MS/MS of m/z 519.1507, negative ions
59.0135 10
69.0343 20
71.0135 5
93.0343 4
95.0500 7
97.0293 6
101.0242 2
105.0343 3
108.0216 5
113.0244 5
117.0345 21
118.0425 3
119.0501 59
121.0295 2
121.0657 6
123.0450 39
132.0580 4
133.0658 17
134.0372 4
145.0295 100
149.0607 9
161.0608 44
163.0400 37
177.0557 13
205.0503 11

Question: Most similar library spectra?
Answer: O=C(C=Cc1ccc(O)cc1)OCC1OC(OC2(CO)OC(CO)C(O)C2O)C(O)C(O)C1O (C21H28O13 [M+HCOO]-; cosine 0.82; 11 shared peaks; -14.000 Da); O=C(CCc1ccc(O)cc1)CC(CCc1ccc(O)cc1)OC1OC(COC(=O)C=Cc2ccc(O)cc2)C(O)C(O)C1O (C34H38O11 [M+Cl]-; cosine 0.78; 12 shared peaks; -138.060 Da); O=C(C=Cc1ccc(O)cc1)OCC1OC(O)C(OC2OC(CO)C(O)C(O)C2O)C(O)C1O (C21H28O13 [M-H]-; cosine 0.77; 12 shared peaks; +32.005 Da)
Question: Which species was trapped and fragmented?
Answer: [M-H]-
Question: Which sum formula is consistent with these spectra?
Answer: C25H28O12
Question: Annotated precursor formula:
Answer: C25H27O12-
Question: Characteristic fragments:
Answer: 163.0400 = coumarate; 59.0135 = acetate or sugar cross-ring ion
Question: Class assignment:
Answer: Cinnamic acids and derivatives / Hydroxycinnamic acids and derivatives
Question: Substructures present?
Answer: carboxylic acid, ester, phenol, alcohol, glycoside, benzene ring
Question: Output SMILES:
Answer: C=C1C(O)CC2C(C(=O)O)=COC(OC3OC(COC(=O)C=Cc4ccc(O)cc4)C(O)C(O)C3O)C12
Question: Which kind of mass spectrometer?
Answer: Orbitrap ID-X
Question: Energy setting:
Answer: 60% (normalized)
